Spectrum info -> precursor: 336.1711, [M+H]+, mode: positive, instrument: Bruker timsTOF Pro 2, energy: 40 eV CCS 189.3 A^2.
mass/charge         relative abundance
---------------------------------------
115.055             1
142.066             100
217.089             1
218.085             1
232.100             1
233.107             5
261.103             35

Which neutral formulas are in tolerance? C12H23ClFN7O (+0.5 ppm), C20H21N3O2 (+1.3 ppm), C18H26NO3P (-3.6 ppm), C15H19F2N7 (-9.5 ppm); 37 CHNOPSFCl formulas within 10 ppm
Assigned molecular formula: C20H21N3O2
Annotate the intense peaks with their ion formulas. 261.103 C17H13N2O+; 233.107 C16H13N2+; 142.066 C10H8N+
Q: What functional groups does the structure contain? amide, alcohol, aniline nitrogen, benzene ring, pyridine
Candidate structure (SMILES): CC(CO)NC(=O)c1ccc(NCc2cccc3cccnc23)cc1
